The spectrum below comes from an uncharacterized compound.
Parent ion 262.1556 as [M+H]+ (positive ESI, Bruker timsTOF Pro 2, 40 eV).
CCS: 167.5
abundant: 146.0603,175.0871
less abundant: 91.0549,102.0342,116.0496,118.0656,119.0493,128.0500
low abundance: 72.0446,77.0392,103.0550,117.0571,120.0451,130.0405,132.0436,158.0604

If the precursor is [M+H]+, then M = 262.1556 - 1.0073 = 261.1483 Da.
At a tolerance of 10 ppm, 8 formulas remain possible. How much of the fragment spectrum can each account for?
C7H19N9S -0.3 ppm, 4%
C11H20FN3O3 -2.1 ppm, 1%
C14H19N3O2 +2.3 ppm, 100%
C9H20ClN7 +5.6 ppm, 61%
C7H16FN9O +8.2 ppm, 93%
Looks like C14H19N3O2 is the answer: fragments fit, +2.3 ppm, RDBE 7.
Main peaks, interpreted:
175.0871 C10H11N2O+, loss of C4H9NO
146.0603 C9H8NO+, loss of C5H12N2O
119.0493 C8H7O+, loss of C6H13N3O
118.0656 C8H8N+, loss of C6H12N2O2
102.0342 C7H4N+, loss of C7H16N2O2
Record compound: 2-{[2-(4-cyanophenoxy)ethyl](propan-2-yl)amino}acetamide [C14H19N3O2] CC(C)N(CCOc1ccc(C#N)cc1)CC(N)=O
